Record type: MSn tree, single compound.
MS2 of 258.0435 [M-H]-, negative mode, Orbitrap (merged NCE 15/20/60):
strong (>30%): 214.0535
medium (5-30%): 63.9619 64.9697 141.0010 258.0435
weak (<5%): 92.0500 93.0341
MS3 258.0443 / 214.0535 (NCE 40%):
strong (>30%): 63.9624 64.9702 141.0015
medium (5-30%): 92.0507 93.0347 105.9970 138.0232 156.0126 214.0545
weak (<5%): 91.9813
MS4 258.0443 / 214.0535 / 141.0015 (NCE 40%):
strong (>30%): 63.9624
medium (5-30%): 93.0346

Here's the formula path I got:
C10H12NO5S-, minus CO2 gives C9H12NO3S-, minus C3H7NO gives C6H5O2S-
Formula	C10H13NO5S
Smiles	COCCNS(=O)(=O)c1ccccc1C(=O)O
